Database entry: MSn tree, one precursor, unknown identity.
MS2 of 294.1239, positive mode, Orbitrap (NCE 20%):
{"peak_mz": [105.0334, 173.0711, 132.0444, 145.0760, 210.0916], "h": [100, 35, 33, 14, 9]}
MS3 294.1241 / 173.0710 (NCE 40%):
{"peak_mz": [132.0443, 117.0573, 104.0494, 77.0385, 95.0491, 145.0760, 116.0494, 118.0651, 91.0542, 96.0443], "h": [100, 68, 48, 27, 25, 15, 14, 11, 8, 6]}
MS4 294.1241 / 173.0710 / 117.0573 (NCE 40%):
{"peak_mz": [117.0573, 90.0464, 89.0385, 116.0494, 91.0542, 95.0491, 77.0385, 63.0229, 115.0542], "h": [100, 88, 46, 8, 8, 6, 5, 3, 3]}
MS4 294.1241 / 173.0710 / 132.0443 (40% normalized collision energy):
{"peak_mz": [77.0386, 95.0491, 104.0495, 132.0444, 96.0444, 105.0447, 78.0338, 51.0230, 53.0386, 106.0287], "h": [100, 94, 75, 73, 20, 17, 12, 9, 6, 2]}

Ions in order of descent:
C17H16N3O2+, minus C7H7NO gives C10H9N2O+, minus C2H2NO gives C8H7N+
C17H16N3O2+, minus C7H7NO gives C10H9N2O+, minus C2H3N gives C8H6NO+
1. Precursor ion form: [M+H]+
2. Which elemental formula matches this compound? C17H15N3O2
3. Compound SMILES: Cc1noc(C(NC(=O)c2ccccc2)c2ccccc2)n1
